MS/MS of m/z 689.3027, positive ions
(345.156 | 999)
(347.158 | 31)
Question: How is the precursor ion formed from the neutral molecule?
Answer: [2M+H]+
Question: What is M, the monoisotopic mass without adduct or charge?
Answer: 344.1485
Question: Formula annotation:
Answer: C17H20N4O4
Question: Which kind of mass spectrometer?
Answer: Bruker timsTOF Pro 2
Question: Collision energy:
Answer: 20 eV
Question: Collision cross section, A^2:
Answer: 268.3
